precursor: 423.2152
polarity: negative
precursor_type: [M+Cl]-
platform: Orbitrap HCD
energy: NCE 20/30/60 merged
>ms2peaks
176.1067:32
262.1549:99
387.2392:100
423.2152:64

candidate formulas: C14H29FN10O2 (-0.3 ppm), C16H33ClN8O (-2.0 ppm), C17H28N10O (+2.7 ppm), C21H32N4O3 (-4.2 ppm); 19 CHNOPSFCl formulas within 5 ppm
formula: C21H32N4O3
precursor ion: C21H32ClN4O3-
fragments: 387.2392 C21H31N4O3-; 262.1549 C14H20N3O2-; 176.1067 C9H12N4-
smiles: C(=O)(Nc1ccc(C(=O)NCCNC(=O)NC2CCCCC2)cc1)C(C)(C)C
name: N-(2-(3-cyclohexylureido)ethyl)-4-pivalamidobenzamide
